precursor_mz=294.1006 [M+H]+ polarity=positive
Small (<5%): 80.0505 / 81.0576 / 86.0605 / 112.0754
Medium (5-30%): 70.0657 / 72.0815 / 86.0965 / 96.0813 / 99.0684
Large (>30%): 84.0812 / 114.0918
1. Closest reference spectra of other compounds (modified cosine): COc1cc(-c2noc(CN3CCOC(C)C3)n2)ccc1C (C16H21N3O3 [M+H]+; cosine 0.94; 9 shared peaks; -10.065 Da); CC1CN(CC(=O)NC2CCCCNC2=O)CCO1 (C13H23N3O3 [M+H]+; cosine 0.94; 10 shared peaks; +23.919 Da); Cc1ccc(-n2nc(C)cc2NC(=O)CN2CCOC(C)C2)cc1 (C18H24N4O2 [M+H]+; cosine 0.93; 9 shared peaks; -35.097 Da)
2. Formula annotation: C14H16ClN3O2
3. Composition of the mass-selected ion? C14H17ClN3O2+
4. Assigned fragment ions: 114.0918 C6H12NO+, 99.0684 C5H9NO+, 96.0813 C6H10N+, 86.0965 C5H12N+, 84.0812 C5H10N+, 81.0576 C5H7N+, 72.0815 C4H10N+, 70.0657 C4H8N+
5. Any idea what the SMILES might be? CC1CN(Cc2nnc(-c3ccc(Cl)cc3)o2)CCO1
6. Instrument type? Bruker timsTOF Pro 2
7. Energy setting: 60 eV
8. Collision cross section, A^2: 172.5
